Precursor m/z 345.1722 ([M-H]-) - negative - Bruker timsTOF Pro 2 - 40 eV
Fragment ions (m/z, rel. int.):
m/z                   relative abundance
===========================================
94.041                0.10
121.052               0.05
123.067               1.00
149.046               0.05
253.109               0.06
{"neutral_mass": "346.1794", "precursor_ion": "C21H21N4O-", "fragments": "253.109 C14H13N4O-, 123.067 C5H7N4-, 94.041 C4H4N3-", "neutral_losses": "C7H8 (toluene) to 253.109", "formula": "C21H22N4O", "rdbe": "13", "groups": "amide; benzene ring; pyrimidine", "smiles": "Nc1ccnc(CNC(=O)C(Cc2ccccc2)Cc2ccccc2)n1"}
